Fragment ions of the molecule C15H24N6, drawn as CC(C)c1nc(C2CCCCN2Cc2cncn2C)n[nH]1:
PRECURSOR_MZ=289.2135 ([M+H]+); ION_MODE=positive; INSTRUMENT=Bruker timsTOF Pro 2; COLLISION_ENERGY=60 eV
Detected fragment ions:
high, 30-100%: 95.061 | mid, 5-30%: 138.103 148.087 149.094 150.102 162.103 163.112 164.119 165.115 178.134 | low, 0-5%: 83.062 96.082 97.064 112.088 122.072 134.071 135.080 136.087 160.087 176.119
